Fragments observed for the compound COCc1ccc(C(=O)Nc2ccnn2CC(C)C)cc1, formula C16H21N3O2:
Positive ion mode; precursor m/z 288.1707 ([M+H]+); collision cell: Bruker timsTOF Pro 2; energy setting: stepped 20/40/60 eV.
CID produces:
232.109 (100.0) "C12H14N3O2+"; 89.039 (95.0) "C7H5+"; 149.061 (90.2) "C9H9O2+"; 288.171 (70.6) "C16H22N3O2+"; 214.098 (47.3) "C12H12N3O+"; 200.083 (19.8) "C11H10N3O+"; 183.080 (14.9); 118.042 (13.8); 91.054 (9.6) "C7H7+"; 110.035 (9.5) "C4H4N3O+"; 172.088 (8.2) "C10H10N3+"; 121.065 (7.5) "C8H9O+"; 256.145 (4.4) "C15H18N3O+"; 228.150 (2.6) "C14H18N3+"
CCS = 174.6
